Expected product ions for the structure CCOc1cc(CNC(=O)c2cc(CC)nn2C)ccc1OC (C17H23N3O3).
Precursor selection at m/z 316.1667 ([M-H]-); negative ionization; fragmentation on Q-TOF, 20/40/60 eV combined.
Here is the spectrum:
93.0336 (2), 109.0773 (100), 122.0385 (3), 134.0256 (6), 178.0894 (6), 316.1644 (60)
CCS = 185.8
